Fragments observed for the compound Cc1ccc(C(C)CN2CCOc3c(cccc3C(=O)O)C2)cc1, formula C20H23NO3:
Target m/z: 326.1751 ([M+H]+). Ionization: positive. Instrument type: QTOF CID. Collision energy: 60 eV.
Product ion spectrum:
(77.040, 12) C6H5+
(79.055, 11) C6H7+
(91.055, 2) C7H7+
(103.055, 11) C8H7+
(105.034, 3) C7H5O+
(105.071, 100) C8H9+
(133.029, 3) C8H5O2+
